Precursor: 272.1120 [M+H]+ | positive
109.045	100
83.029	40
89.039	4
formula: C13H18FNO2S
fragments: 109.045 C7H6F+; 89.039 C7H5+
diagnostic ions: 109.045 = fluorobenzyl
smiles: CCN(Cc1ccccc1F)C1CCS(=O)(=O)C1
instrument: Bruker timsTOF Pro 2
collision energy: 60 eV
ccs: 155.4
